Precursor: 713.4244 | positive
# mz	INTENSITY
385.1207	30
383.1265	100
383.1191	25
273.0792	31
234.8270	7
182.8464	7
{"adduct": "[2M+Na]+", "formula": "C18H27N5O2", "instrument": "Bruker timsTOF Pro 2", "collision_energy": "60 eV", "ccs": "262.9"}
